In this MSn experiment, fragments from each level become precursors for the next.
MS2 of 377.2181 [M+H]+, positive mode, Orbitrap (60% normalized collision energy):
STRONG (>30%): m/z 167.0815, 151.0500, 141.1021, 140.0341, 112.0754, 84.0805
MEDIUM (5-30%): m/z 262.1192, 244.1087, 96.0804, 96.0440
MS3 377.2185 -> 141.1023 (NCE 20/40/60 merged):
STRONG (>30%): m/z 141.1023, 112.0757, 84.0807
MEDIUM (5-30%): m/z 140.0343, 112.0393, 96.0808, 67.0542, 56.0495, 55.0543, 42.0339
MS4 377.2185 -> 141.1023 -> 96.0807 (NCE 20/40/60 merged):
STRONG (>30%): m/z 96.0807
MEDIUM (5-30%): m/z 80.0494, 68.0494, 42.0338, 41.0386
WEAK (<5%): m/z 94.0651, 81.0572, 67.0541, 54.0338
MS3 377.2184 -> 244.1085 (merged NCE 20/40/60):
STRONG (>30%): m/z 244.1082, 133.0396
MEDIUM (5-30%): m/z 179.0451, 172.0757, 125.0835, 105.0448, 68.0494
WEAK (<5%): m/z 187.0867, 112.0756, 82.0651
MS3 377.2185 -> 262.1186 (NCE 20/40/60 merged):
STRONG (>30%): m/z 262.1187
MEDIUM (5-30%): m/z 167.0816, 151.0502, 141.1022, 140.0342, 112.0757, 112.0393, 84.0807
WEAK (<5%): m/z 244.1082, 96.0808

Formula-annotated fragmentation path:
C19H29N4O4+ -(C12H16N2O3)-> C7H13N2O+ -(CH3NO)-> C6H10N+
C19H29N4O4+ -(C6H15NO2)-> C13H14N3O2+
C19H29N4O4+ -(C6H13NO)-> C13H16N3O3+
1. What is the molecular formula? C19H28N4O4
2. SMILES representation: N1(CC2CCCN2C(=O)CNC(=O)c2ncccc2O)CC(C)OC(C)C1
